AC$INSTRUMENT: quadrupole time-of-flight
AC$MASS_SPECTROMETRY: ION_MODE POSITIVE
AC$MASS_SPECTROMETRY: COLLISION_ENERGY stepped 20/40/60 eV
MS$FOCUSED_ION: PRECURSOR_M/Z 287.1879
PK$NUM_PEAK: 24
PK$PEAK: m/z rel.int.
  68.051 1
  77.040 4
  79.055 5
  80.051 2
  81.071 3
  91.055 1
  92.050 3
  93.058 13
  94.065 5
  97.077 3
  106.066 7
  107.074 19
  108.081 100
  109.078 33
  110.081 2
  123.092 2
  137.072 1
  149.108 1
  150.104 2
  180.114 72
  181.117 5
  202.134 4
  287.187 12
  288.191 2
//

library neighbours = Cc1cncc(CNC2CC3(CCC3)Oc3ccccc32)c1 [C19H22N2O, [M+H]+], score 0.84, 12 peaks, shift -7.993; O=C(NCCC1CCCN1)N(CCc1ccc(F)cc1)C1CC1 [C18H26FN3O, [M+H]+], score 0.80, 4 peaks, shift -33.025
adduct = [M+H]+
candidate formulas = C16H22N4O (+4.4 ppm), C13H26N4OS (-7.4 ppm), C15H26O5 (+9.1 ppm); 11 CHNOPSFCl formulas within 10 ppm
formula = C16H22N4O
smiles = Cc1cncc(CN2CCOCC2c2c(C)n[nH]c2C)c1
